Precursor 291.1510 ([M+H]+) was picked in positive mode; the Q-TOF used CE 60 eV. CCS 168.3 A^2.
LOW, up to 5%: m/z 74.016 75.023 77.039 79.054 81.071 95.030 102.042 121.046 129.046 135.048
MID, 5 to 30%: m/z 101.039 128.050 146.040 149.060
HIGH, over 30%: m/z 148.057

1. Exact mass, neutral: 290.1431
2. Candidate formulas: C8H21ClF2N6O (+1.3 ppm), C16H19FN2O2 (+2.3 ppm), C15H24ClFO2 (-4.0 ppm), C11H22N4O3S (+8.5 ppm), C13H23FN2O2S (-9.3 ppm); 19 CHNOPSFCl formulas within 10 ppm
3. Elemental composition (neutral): C16H19FN2O2
4. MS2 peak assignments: 148.057 C9H7FN+, 146.040 C9H5FN+, 128.050 C9H6N+, 101.039 C8H5+
5. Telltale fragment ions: 77.039 = phenyl
6. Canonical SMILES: O=C(Cc1c[nH]c2cc(F)ccc12)NCC1CCCCO1
